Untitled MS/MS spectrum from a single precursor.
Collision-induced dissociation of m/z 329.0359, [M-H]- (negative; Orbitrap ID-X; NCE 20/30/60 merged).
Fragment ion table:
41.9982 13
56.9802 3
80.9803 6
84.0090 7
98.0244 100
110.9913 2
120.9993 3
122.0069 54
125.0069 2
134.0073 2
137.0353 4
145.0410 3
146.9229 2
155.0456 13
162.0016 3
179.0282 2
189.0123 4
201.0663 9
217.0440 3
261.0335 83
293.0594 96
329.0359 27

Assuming [M-H]-, subtracting the adduct gives 329.0359 + 1.0073 = 330.0432 Da for the neutral.
Taking C13H15ClN2O4S from the 56 candidates at 5 ppm (-2.8 ppm error, RDBE 7).
Subformula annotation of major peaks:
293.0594 C13H13N2O4S-, loss of hydrogen chloride (ClH)
261.0335 C12H9N2O3S-, loss of CH5ClO
155.0456 C6H7N2O3-, loss of C7H7ClOS
122.0069 C6H4NS-, loss of C7H10ClNO4
98.0244 C4H4NO2-, loss of C9H10ClNO2S
84.0090 C3H2NO2-, loss of C10H12ClNO2S
41.9982 CNO-, loss of C12H14ClNO3S; cyanate
Substructures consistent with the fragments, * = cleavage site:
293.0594 *c1ccc(C(CNC(=O)CN2C(=O)CCC2=O)OC)s1
261.0335 *c1ccc(C(*)CNC(=O)CN2C(=O)CCC2=O)s1
155.0456 *NC(=O)CN1C(=O)CCC1=O
98.0244 *N1C(=O)CCC1=O
We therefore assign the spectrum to COC(CNC(=O)CN1C(=O)CCC1=O)c1ccc(Cl)s1, a compound of formula C13H15ClN2O4S.
